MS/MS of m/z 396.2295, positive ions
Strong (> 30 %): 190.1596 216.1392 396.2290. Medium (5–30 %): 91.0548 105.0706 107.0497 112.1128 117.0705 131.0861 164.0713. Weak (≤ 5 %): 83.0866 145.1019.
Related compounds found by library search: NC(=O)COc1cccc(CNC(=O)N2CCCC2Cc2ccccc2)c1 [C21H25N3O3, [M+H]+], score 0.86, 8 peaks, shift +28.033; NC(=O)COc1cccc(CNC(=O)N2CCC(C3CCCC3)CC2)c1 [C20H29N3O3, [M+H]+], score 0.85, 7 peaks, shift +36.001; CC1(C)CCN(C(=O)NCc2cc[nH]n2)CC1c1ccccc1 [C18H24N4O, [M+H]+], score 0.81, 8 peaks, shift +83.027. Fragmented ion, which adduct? [M+H]+. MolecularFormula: C23H29N3O3. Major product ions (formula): 216.1392 C14H18NO+, 190.1596 C13H20N+, 105.0706 C8H9+. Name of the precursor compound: N-{[3-(carbamoylmethoxy)phenyl]methyl}-4-methyl-4-phenylazepane-1-carboxamide. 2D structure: CC1(c2ccccc2)CCCN(C(=O)NCc2cccc(OCC(N)=O)c2)CC1. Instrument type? Bruker timsTOF Pro 2. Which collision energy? stepped 20/40/60 eV. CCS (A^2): 190.7.
